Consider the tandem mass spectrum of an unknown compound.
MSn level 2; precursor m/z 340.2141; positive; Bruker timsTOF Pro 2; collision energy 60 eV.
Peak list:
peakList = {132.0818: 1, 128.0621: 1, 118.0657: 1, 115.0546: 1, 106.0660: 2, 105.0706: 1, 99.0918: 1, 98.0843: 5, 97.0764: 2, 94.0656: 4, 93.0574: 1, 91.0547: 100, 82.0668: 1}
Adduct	[M+H]+
Neutral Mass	339.2059
Precursor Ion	C19H26N5O+
Fragments	98.0843 C5H10N2+; 94.0656 C6H8N+; 91.0547 C7H7+
Diagnostic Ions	91.0547 = benzyl/tropylium
Formula	C19H25N5O
Rdbe	10
Groups	amide; tertiary amine; benzene ring
Smiles	O=C(Cn1cc(C2CC2)nn1)N1CCCN(Cc2ccccc2)CC1
